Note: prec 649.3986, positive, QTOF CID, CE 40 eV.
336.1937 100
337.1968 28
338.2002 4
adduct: [2M+Na]+
formula: C20H27NO2
precursor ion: C40H54N2NaO4+
fragments: 336.1937 C20H27NNaO2+
